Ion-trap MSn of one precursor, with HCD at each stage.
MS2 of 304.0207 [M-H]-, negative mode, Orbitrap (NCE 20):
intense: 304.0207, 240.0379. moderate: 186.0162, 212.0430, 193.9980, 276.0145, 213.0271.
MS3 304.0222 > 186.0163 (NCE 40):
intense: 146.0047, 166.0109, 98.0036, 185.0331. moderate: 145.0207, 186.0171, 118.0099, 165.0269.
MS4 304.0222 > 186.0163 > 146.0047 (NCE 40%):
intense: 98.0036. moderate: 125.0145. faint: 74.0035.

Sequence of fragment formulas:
C10H6ClF3N5O- -(C2H3ClN4)-> C8H3F3NO- -(F2H2)-> C8HFNO-
Question: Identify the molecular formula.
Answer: C10H7ClF3N5O
Question: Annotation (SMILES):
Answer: O=C(Cn1cnnn1)Nc1cc(C(F)(F)F)ccc1Cl
